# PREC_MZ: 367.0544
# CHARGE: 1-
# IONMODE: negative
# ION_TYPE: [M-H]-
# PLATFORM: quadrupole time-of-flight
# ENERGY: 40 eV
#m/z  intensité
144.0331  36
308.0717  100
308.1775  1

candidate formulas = C15H22Cl2O4S (+0.2 ppm), C14H16N4O4S2 (+1.0 ppm), C9H8F4N8O4 (+3.3 ppm), C13H21Cl2F3O2S (+6.9 ppm), C16H12ClF3N4O (-9.5 ppm); 174 CHNOPSFCl formulas within 10 ppm
formula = C14H16N4O4S2
smiles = C(=O)(Nc1nncs1)c1ccc(S(=O)(=O)NCC2CCCO2)cc1
